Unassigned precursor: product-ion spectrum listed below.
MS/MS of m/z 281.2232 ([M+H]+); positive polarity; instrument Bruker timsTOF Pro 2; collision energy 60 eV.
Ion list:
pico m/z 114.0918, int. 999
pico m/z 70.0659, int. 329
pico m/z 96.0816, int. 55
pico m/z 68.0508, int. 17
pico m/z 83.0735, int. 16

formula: C16H28N2O2
groups: amide, alcohol, tertiary amine, pyrrolidine
name: 2-[(2S)-2-(2-cyclopentylpyrrolidine-1-carbonyl)pyrrolidin-1-yl]ethan-1-ol
smiles: O=C(C1CCCN1CCO)N1CCCC1C1CCCC1
